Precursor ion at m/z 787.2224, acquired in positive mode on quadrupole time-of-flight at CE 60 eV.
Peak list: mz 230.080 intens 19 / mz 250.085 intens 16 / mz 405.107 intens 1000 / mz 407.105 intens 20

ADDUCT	[2M+Na]+
NEUTRAL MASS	382.1163
FORMULA	C18H20F2N2O3S
SMILES	C1CCCC2C(=O)N(CCC(=O)Nc3ccccc3SC(F)F)C(=O)C12
